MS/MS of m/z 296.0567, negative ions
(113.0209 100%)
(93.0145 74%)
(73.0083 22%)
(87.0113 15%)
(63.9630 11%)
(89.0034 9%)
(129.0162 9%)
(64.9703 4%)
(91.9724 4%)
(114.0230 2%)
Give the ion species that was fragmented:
[M-H]-
exact_mass_neutral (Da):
297.0635
Which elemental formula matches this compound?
C14H13F2NO2S
Proposed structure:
N(Cc1ccc(C)cc1)S(=O)(=O)c1ccc(F)c(F)c1
State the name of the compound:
3,4-difluoro-N-[(4-methylphenyl)methyl]benzene-1-sulfonamide
Which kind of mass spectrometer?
Bruker timsTOF Pro 2
Which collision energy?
60 eV
CCS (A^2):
164.8
